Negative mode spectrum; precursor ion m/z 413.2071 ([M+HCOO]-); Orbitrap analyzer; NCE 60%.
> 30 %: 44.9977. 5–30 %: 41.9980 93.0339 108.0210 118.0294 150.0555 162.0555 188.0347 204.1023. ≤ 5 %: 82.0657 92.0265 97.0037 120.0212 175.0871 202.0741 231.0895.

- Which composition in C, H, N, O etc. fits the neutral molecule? C22H28N2O3
- Tentative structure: COc1ccc(C(=O)NC(CC(C)C)C(=O)NCc2ccc(C)cc2)cc1
